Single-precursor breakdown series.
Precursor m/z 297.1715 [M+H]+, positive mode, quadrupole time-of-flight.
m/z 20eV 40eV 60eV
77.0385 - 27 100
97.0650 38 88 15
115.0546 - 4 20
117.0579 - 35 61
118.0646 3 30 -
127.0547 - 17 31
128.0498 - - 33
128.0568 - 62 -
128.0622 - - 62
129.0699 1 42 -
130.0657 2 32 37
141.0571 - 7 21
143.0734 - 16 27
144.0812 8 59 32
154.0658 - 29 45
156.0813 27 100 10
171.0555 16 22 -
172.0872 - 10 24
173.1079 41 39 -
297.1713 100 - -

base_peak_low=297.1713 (C17H21N4O+); base_peak_high=77.0385 (C6H5+)
1. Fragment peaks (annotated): 172.0872 C10H10N3+, 118.0646 C8H8N+, 117.0579 C8H7N+, 97.0650 C6H9O+, 77.0385 C6H5+
2. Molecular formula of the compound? C17H20N4O
3. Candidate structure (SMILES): CC1(C)CC1C(=O)N1CCc2c(nnn2-c2ccccc2)C1
4. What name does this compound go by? 5-[(1S)-2,2-dimethylcyclopropanecarbonyl]-1-phenyl-1H,4H,5H,6H,7H-[1,2,3]triazolo[4,5-c]pyridine
